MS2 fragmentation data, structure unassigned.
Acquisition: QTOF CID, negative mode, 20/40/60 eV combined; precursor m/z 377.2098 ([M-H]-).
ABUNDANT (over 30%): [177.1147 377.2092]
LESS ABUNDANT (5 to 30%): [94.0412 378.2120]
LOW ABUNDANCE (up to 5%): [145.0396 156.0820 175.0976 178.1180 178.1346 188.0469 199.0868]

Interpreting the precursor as [M-H]- gives M = 377.2098 + 1.0073, i.e. 378.2171 Da.
Formula: C21H26N6O, +0.7 ppm, RDBE 12 (one of 47 candidates at 10 ppm).
Formulas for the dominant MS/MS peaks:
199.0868 C12H11N2O-, loss of C9H14N4
177.1147 C9H13N4-, loss of C12H12N2O
94.0412 C4H4N3-, loss of C17H21N3O
Interpreted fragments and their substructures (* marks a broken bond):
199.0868 *C(=O)NCCc1c[nH]c2cccc(C)c12
177.1147 *N1CCC(Nc2cccnn2)CC1
94.0412 *Nc1cccnn1
So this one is N-[2-(4-methyl-1H-indol-3-yl)ethyl]-4-[(pyridazin-3-yl)amino]piperidine-1-carboxamide, C21H26N6O, with SMILES Cc1cccc2[nH]cc(CCNC(=O)N3CCC(Nc4cccnn4)CC3)c12.
